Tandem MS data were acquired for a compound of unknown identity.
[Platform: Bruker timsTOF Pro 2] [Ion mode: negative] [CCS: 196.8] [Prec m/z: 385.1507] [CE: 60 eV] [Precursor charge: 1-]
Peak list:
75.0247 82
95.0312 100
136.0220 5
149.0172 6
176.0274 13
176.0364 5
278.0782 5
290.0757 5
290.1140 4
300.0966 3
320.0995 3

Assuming [M-H]-, what neutral mass results? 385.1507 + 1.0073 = 386.1580 Da.
Formula: C20H23FN4OS, +0.8 ppm, RDBE 11 (one of 105 candidates at 10 ppm).
Given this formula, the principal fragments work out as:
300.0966 C16H15FN3S-, loss of C4H7NO
290.0757 C17H12N3S-, loss of C3H10FNO
95.0312 C6H4F-, loss of C14H18N4OS
Suggested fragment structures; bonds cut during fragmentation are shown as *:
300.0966 *Cc1nc(NCc2ccccc2F)c2c(C)c(C)sc2n1
95.0312 *c1ccccc1F
On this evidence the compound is N-[(2-fluorophenyl)methyl]-5,6-dimethyl-2-[(morpholin-4-yl)methyl]thieno[2,3-d]pyrimidin-4-amine (C20H23FN4OS), SMILES Cc1sc2nc(CN3CCOCC3)nc(NCc3ccccc3F)c2c1C.
